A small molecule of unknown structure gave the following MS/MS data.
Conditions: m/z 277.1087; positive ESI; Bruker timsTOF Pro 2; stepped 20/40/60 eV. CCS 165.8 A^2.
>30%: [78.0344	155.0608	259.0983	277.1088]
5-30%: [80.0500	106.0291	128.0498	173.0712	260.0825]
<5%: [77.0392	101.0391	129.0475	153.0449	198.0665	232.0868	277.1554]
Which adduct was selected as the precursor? [M+H]+. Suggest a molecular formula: C16H12N4O. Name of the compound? N-{[2,3'-bipyridin]-6'-yl}pyridine-3-carboxamide. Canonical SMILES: O=C(Nc1ccc(-c2ccccn2)cn1)c1cccnc1.
